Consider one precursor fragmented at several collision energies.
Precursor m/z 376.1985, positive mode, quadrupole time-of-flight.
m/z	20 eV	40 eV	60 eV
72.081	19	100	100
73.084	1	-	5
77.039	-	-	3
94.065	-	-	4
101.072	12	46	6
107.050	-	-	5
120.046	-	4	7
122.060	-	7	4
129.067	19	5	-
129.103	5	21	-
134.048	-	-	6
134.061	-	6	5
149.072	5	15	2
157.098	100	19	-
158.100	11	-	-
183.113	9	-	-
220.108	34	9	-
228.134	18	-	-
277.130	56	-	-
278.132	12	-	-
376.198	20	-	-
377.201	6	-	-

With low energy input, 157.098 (C7H13N2O2+) is the prominent product ion; with high energy input, 72.081 (C4H10N+) is.
What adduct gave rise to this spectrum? [M+H]+
Main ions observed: 277.130 C13H17N4O3+, 220.108 C11H14N3O2+, 157.098 C7H13N2O2+, 149.072 C8H9N2O+, 129.103 C6H13N2O+, 129.067 C5H9N2O2+, 101.072 C4H9N2O+, 72.081 C4H10N+
Which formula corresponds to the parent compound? C18H25N5O4
Compound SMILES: COc1ccccc1-c1noc(C(C)NC(=O)CNC(=O)C(N)C(C)C)n1
